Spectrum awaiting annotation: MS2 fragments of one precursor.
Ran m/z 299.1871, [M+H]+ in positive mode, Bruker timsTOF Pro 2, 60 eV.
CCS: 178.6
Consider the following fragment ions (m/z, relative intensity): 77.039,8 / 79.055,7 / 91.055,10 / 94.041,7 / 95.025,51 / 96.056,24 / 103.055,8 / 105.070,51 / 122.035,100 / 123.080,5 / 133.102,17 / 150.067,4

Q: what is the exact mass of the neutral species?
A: 298.1794
Q: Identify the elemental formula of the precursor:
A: C17H23N4O+
Q: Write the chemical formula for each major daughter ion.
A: 133.102 C10H13+; 122.035 C5H4N3O+; 105.070 C8H9+; 96.056 C4H6N3+; 95.025 C4H3N2O+
Q: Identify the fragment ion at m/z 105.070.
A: C8H9+
Q: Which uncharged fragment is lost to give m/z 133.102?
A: C7H10N4O
Q: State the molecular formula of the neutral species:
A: C17H22N4O
Q: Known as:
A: N-[2-(4-ethylphenyl)ethyl]-4H,5H,6H,7H-pyrazolo[1,5-a]pyrimidine-3-carboxamide
Q: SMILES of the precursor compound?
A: C1CNc2c(C(=O)NCCc3ccc(CC)cc3)cnn2C1
